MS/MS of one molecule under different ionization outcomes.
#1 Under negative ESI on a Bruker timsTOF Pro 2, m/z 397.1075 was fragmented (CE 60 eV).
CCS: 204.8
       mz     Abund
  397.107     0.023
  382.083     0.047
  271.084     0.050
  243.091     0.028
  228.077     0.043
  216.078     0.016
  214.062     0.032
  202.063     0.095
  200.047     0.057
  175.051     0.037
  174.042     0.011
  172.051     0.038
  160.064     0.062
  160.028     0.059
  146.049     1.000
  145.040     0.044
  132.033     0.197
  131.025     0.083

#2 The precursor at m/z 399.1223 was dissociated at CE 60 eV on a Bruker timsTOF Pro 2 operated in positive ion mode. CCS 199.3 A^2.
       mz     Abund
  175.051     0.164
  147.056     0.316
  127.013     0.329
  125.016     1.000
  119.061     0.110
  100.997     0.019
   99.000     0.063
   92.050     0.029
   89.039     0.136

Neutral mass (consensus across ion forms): 398.1148 from 397.1075 as [M-H]-; 398.1150 from 399.1223 as [M+H]+
Question: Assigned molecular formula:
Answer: C20H19ClN4O3
Question: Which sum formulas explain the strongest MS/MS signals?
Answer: from the [M+H]+ precursor, 175.051 C9H7N2O2+; 147.056 C8H7N2O+; 125.016 C7H6Cl+; 119.061 C7H7N2+; 89.039 C7H5+
Question: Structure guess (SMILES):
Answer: Cn1c(=O)[nH]c2ccc(C(=O)N3CCN(Cc4ccc(Cl)cc4)C(=O)C3)cc21
